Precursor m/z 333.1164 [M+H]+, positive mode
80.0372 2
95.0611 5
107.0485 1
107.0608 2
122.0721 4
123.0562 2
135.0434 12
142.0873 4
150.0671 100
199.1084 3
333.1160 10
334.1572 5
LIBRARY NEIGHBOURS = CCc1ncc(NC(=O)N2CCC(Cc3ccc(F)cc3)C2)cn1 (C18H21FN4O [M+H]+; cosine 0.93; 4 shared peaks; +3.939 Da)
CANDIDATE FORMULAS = C16H14F2N4O2 (+1.9 ppm), C9H21ClN4O7 (-2.3 ppm), C12H19F3O7 (+2.5 ppm); 74 CHNOPSFCl formulas within 10 ppm
FORMULA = C16H14F2N4O2
SMILES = CCc1ncc(NC(=O)C(=O)N2CCc3c(F)cc(F)cc32)cn1
INSTRUMENT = Bruker timsTOF Pro 2
COLLISION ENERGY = 20/40/60 eV combined
CCS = 181.6
